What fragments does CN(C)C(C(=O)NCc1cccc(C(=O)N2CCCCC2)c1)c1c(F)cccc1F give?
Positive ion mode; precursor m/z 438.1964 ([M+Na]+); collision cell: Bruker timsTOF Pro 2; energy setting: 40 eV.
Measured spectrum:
(225.1090 11);
(225.1156 7);
(226.1168 7);
(239.1153 82) [C13H16N2NaO+];
(251.1112 3);
(251.1159 4) [C14H16N2NaO+];
(251.1222 5);
(267.0949 6);
(267.1098 18) [C14H16N2NaO2+];
(269.1146 4);
(269.1308 8);
(324.1603 3);
(394.1468 15) [C21H21F2N2NaO2+];
(394.1547 8);
(394.1597 8);
(438.1983 100) [C23H27F2N3NaO2+]
Ion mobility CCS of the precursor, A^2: 202.9
